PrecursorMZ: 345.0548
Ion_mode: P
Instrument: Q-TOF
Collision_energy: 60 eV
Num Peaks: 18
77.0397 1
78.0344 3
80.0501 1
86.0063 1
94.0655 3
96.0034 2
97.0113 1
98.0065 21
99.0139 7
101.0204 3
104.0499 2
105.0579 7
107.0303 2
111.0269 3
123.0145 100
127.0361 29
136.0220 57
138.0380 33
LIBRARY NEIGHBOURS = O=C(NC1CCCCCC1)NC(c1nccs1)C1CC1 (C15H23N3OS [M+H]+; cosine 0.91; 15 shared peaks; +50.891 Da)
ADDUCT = [M+H]+
CANDIDATE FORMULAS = C10H15Cl2F5N2O (-1.8 ppm), C19H9ClN4O (+3.0 ppm), C14H14F2N2O2S2 (+3.0 ppm), C11H18ClF5S2 (+4.8 ppm); 127 CHNOPSFCl formulas within 10 ppm
FORMULA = C14H14F2N2O2S2
FRAGMENTS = 136.0220 C7H6NS+; 99.0139 C4H5NS+
GROUPS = sulfonamide, benzene ring, thiazole, aryl fluoride
SMILES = O=S(=O)(Cc1c(F)cccc1F)NC(c1nccs1)C1CC1
